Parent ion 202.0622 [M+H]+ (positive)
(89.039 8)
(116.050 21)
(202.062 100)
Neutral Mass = 201.0550
Candidate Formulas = C7H8FN3O3 (-0.2 ppm), C4H13Cl2N5 (+0.6 ppm), C5H10F3N3S (+0.8 ppm), C9H12ClNO2 (-3.6 ppm); 5 CHNOPSFCl formulas within 5 ppm
Formula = C7H8FN3O3
Smiles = O=C(O)c1cn(C2COCC2F)nn1
Instrument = Orbitrap ID-X
Collision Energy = NCE 20%
